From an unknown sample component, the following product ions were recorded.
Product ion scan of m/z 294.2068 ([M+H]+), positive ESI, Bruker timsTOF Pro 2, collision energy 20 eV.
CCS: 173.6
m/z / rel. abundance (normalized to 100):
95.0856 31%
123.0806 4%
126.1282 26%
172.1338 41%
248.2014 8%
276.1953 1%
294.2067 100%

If [M+H]+ is correct, the neutral compound is 294.2068 - 1.0073 = 293.1995 Da.
9 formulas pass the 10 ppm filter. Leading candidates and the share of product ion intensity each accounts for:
C17H27NO3 +1.5 ppm, 100%
C14H28FNO4 -2.4 ppm, 60%
C11H28N5O2P +5.0 ppm, 90%
C10H24FN7O2 +6.7 ppm, 90%
Top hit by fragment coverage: C17H27NO3 [+1.5 ppm, RDBE 5]
Consistent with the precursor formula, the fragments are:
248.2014 C16H26NO+, loss of formic acid (or H2O + CO) (CH2O2)
172.1338 C9H18NO2+, loss of C8H10O
126.1282 C8H16N+, loss of C9H12O3
123.0806 C8H11O+, loss of C9H17NO2
95.0856 C7H11+, loss of C10H17NO3
Cleaved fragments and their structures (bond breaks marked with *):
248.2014 *C(CC1CCCCC1)NC(=O)C1CCC2CC2C1
172.1338 *NC(CC1CCCCC1)C(=O)O
126.1282 *NC(*)CC1CCCCC1
123.0806 *C(=O)C1CCC2CC2C1
Conclusion: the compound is O=C(NC(CC1CCCCC1)C(=O)O)C1CCC2CC2C1, formula C17H27NO3.
